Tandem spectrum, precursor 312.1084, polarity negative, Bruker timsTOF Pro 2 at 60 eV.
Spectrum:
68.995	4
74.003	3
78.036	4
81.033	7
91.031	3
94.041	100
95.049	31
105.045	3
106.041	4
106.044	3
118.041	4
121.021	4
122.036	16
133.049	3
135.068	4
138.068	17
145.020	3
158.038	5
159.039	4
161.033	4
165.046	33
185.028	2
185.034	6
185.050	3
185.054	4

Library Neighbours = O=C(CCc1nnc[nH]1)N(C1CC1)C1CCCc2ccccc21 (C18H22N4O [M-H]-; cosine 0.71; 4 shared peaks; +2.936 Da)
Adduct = [M-H]-
Candidate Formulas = C8H20FN7OS2 (+0.6 ppm), C13H14F3N5O (+2.0 ppm), C11H19F3N3O2P (-3.3 ppm), C14H23Cl2F2N (-6.0 ppm), C10H15N7O5 (+7.1 ppm); 37 CHNOPSFCl formulas within 10 ppm
Formula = C13H14F3N5O
Fragments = 185.034 C8H4F3N2-; 138.068 C6H8N3O-; 122.036 C5H4N3O-; 94.041 C4H4N3-; 81.033 C5H5O-
Name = 2-[(3S,4S)-3-methoxy-4-(1H-1,2,3-triazol-4-yl)pyrrolidin-1-yl]-3-(trifluoromethyl)pyridine
Smiles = COC1CN(c2ncccc2C(F)(F)F)CC1c1c[nH]nn1
